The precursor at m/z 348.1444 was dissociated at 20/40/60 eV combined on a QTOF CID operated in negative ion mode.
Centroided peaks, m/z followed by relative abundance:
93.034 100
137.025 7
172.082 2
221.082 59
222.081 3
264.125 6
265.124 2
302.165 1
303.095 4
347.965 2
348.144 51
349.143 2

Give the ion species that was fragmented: [M-H]-
So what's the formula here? C18H23NO6
Does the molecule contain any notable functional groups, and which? carboxylic acid; amide; benzene ring; morpholine
Top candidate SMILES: O=C(O)CC1CN(C(=O)c2ccccc2OCC2CCCO2)CCO1
